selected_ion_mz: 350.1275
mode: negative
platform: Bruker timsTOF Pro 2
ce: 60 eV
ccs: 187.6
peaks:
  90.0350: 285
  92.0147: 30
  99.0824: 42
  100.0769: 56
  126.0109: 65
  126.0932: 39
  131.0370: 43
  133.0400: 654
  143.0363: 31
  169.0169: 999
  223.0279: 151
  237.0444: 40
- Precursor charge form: [M-H]-
- Which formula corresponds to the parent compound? C17H22ClN3O3
- What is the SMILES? CC(C)(C)C(=O)N1CCCC1C(=O)Nc1ccc(C(N)=O)c(Cl)c1
- Library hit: N-(4-carbamoyl-3-chlorophenyl)-1-(2,2-dimethylpropanoyl)pyrrolidine-2-carboxamide
